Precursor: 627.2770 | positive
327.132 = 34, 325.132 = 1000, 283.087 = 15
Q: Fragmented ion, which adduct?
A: [2M+Na]+
Q: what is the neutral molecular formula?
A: C17H19FN2O2
Q: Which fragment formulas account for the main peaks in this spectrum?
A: 325.132 C17H19FN2NaO2+
Q: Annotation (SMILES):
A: Cc1cccn(CC(=O)N(c2ccc(F)cc2)C(C)C)c1=O
Q: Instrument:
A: Bruker timsTOF Pro 2
Q: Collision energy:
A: 60 eV
Q: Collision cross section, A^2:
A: 246.6
